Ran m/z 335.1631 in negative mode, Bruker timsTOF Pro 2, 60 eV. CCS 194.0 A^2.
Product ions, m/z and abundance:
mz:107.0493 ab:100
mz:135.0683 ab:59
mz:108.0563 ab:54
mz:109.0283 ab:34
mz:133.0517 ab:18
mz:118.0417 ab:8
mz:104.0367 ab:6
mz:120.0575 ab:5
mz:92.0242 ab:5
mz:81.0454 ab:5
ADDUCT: [M-H]-
FORMULA: C18H20N6O
SMILES: COC1CN(Cc2ccc(-c3ccccn3)nc2)CC1c1c[nH]nn1
NAME: 5-{[(3S,4S)-3-methoxy-4-(1H-1,2,3-triazol-4-yl)pyrrolidin-1-yl]methyl}-2,2'-bipyridine
